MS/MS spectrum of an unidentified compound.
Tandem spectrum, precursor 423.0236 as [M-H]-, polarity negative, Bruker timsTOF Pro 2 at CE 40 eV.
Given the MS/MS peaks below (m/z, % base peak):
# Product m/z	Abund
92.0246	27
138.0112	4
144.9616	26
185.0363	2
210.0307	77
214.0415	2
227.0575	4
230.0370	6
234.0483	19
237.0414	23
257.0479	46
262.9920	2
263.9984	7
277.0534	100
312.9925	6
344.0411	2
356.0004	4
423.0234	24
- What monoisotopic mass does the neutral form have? 424.0305
- Identify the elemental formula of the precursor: C18H11Cl2F2N4O2-
- Propose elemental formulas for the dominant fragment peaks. 257.0479 C12H6FN4O2-, 237.0414 C12H5N4O2-, 210.0307 C11H4N3O2-, 144.9616 C6H3Cl2-, 92.0246 C4H2N3-
- Formula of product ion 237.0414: C12H5N4O2-
- Precursor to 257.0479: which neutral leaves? C6H5Cl2F
- Deduce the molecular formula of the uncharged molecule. C18H12Cl2F2N4O2
- How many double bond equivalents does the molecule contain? 13
- Which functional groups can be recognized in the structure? amide, benzene ring, pyrazole, aryl chloride
- Translate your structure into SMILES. O=C(Nc1cnn(C(F)F)c1)c1ccc(NC(=O)c2cc(Cl)cc(Cl)c2)cc1
